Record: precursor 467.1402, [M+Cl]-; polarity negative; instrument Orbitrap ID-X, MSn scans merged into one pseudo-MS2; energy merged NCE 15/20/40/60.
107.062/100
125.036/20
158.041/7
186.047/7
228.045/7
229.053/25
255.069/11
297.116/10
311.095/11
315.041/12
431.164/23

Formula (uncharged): C23H21FN6O2. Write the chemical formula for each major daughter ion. 431.164 C23H20FN6O2-; 229.053 C11H6FN4O-; 107.062 C6H7N2-. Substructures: amide; benzene ring; pyridine; piperidine; pyrimidine; aryl fluoride. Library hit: 1-[3-(4-fluorophenyl)-[1,2]oxazolo[5,4-d]pyrimidin-4-yl]-N-(6-methylpyridin-2-yl)piperidine-3-carboxamide. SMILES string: Cc1cccc(NC(=O)C2CCCN(c3ncnc4onc(-c5ccc(F)cc5)c34)C2)n1.
